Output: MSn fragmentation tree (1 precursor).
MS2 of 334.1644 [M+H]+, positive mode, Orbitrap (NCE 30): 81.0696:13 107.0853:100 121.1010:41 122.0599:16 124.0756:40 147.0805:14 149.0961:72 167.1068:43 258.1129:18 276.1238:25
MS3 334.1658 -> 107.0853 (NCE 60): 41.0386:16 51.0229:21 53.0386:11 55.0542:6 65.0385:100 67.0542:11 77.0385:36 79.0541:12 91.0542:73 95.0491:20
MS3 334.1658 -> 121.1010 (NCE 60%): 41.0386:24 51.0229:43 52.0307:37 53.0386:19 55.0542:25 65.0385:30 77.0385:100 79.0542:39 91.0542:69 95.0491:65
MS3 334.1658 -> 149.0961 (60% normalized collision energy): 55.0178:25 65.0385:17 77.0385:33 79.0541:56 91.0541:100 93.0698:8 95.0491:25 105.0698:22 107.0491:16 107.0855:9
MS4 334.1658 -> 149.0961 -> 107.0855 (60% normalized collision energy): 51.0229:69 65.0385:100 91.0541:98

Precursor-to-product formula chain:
C18H24NO5+ -(C10H13NO5)-> C8H11+
C18H24NO5+ -(C9H11NO5)-> C9H13+
C18H24NO5+ -(C8H11NO4)-> C10H13O+ -(C2H2O)-> C8H11+
Molecular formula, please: C18H23NO5. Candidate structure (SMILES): COc1ccc(NC(=O)C2CC(=O)OC23CCOC(C)(C)C3)cc1.
